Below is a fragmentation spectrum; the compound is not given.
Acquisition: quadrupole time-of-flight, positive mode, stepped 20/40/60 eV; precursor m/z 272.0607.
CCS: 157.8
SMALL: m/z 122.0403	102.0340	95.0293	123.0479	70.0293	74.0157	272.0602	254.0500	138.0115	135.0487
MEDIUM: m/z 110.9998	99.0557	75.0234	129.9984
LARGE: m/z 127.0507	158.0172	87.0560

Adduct [M+H]+ -> M = 272.0607 - 1.0073 = 271.0534 Da
Taking C11H11ClFN3O2 from the 31 candidates at 10 ppm (+3.8 ppm error, RDBE 7).
Fragment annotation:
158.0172 C7H6ClFN+, loss of C4H6N2O2
127.0507 C5H7N2O2+, loss of C6H5ClFN
110.9998 C6H4Cl+, loss of C5H8FN3O2
99.0557 C4H7N2O+, loss of C7H5ClFNO
87.0560 C3H7N2O+, loss of C8H5ClFNO
For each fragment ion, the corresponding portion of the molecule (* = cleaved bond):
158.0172 *CNc1cccc(Cl)c1F
127.0507 *CC(=O)N1CCNC1=O
110.9998 *c1cccc(Cl)c1*
87.0560 *N1CCNC1=O
Formula C11H11ClFN3O2 - structure O=C(CNc1cccc(Cl)c1F)N1CCNC1=O.
